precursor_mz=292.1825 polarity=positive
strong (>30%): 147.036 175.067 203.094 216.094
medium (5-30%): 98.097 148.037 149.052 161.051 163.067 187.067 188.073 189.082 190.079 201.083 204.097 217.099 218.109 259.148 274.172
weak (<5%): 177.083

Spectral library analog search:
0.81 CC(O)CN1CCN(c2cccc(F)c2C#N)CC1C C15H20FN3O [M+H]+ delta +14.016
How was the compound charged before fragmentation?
[M+H]+
Elemental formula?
C16H22FN3O
Q: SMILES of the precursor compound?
CC1CN(c2ccc(C#N)cc2F)CCN1CC(C)(C)O
Instrument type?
Bruker timsTOF Pro 2
Collision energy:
40 eV
CCS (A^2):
173.9
